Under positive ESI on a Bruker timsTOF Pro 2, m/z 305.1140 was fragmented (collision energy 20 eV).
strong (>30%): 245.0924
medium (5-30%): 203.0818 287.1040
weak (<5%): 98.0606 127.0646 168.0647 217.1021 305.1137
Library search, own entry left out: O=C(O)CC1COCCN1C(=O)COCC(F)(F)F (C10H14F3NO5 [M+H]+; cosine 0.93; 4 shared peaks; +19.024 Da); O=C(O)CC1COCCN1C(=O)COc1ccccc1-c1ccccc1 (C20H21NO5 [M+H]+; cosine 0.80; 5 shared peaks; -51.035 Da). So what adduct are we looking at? [M+H]+. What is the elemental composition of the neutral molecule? C15H16N2O5. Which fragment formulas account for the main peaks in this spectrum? 287.1040 C15H15N2O4+, 245.0924 C13H13N2O3+, 203.0818 C11H11N2O2+, 127.0646 C6H9NO2+. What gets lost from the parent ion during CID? H2O (water) to 287.1040; C2H4O2 (acetic acid) to 245.0924. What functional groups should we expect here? carboxylic acid; amide; nitrile; benzene ring; morpholine. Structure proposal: N#Cc1ccc(OCC(=O)N2CCOCC2CC(=O)O)cc1. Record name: 2-{4-[2-(4-cyanophenoxy)acetyl]morpholin-3-yl}acetic acid.
